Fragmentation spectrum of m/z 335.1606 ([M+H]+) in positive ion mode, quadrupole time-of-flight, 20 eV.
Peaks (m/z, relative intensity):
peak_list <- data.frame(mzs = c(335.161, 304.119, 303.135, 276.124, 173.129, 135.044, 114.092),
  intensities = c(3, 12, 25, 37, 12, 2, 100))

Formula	C17H22N2O5
Smiles	CNC(=O)C1(COC)CCCN1C(=O)Cc1ccc2c(c1)OCO2
